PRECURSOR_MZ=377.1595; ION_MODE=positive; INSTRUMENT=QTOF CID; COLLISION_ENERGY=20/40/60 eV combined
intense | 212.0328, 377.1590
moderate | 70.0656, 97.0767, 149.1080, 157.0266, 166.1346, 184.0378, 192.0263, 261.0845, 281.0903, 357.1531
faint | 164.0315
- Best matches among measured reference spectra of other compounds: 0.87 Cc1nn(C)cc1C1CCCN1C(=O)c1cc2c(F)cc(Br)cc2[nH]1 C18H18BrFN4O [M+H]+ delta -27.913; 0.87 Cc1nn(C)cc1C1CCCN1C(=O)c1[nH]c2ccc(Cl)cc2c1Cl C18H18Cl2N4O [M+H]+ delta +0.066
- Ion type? [M+H]+
- Possible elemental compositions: C21H23ClF2N2 (+1.2 ppm), C19H19F3N4O (+3.0 ppm), C17H24N6S2 (+4.9 ppm), C13H24ClF3N4O3 (+8.8 ppm); 102 CHNOPSFCl formulas within 10 ppm
- Best-fit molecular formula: C19H19F3N4O
- What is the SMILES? Cc1nn(C)cc1C1CCCN1C(=O)c1cc2ccc(C(F)(F)F)cc2[nH]1
